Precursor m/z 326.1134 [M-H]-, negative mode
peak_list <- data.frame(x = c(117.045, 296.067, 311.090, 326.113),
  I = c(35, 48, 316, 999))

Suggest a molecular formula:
C17H17N3O4
Write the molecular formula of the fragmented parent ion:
C17H16N3O4-
Tentative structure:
COc1cc(NC(=O)c2n[nH]c3ccccc23)cc(OC)c1OC
Instrument:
Orbitrap ID-X
Energy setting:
NCE 20
